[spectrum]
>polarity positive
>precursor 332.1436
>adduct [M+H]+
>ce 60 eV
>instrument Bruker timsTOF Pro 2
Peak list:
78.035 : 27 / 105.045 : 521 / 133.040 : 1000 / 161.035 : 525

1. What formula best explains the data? C17H21N3O2S
2. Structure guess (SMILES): O=C(c1ccc2c(c1)[nH]c(=O)n2C1CCCC1)N1CCSCC1
